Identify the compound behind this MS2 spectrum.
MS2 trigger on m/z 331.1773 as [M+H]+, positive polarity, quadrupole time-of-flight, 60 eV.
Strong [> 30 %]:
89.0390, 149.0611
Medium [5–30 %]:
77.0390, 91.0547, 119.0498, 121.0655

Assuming [M+H]+, what neutral mass results? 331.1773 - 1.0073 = 330.1700 Da.
Mass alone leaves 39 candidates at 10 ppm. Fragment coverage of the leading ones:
C10H22N10OS +0.4 ppm, 100%
C14H23FN4O4 -0.9 ppm, 100%
C17H22N4O3 +2.5 ppm, 100%
Equal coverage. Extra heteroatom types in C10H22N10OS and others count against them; C17H22N4O3 stands (+2.5 ppm, RDBE 9).
Which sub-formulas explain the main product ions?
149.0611 C9H9O2+, loss of C8H14N4O
121.0655 C8H9O+, loss of C9H14N4O2
119.0498 C8H7O+, loss of C9H16N4O2
91.0547 C7H7+, loss of C10H16N4O3; benzyl/tropylium
89.0390 C7H5+, loss of C10H18N4O3
77.0390 C6H5+, loss of C11H18N4O3; phenyl
Substructures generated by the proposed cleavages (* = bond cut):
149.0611 *C(=O)c1cccc(COC)c1
121.0655 *c1cccc(COC)c1
119.0498 *c1cccc(COC)c1
91.0547 *Cc1cccc(*)c1
This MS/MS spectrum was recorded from c1(C2CC(OC)CN2C(=O)c2cccc(COC)c2)nncn1C, which has the formula C17H22N4O3.
